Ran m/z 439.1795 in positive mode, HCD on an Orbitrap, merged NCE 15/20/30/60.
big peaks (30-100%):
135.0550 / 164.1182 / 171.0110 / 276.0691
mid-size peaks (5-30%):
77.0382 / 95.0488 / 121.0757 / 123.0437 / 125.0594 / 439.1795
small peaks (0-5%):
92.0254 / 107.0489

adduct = [M+H]+
candidate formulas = C14H30Cl2F2N6O3 (-0.5 ppm), C23H26N4O3S (-0.8 ppm), C20H24F2N4O5 (+1.7 ppm), C14H26F4N4O7 (-3.5 ppm), C15H25ClF2N8O3 (+3.7 ppm); 99 CHNOPSFCl formulas within 5 ppm
formula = C23H26N4O3S
diagnostic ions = 77.0382 = phenyl
smiles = COc1ccc(S(=O)(=O)Nc2ccc(CN3CCN(c4ccccn4)CC3)cc2)cc1
